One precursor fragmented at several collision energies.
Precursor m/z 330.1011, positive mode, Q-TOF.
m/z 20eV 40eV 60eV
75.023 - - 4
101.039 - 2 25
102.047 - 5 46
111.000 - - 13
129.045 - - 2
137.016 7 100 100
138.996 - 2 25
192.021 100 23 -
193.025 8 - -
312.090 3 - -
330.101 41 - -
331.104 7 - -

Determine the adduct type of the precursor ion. [M+H]+. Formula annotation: C17H16ClN3O2. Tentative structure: OC1CCc2cnn(Cc3ncc(-c4cccc(Cl)c4)o3)c2C1.
